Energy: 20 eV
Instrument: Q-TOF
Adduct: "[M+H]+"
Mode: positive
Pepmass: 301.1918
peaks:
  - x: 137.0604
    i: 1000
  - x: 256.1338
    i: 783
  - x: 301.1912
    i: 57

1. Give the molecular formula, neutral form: C18H24N2O2
2. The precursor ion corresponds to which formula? C18H25N2O2+
3. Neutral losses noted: C2H7N (dimethylamine or ethylamine) to 256.1338
4. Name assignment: N-[2-(dimethylamino)-2-phenylethyl]-2,4,5-trimethylfuran-3-carboxamide
5. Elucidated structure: Cc1oc(C)c(C(=O)NCC(c2ccccc2)N(C)C)c1C
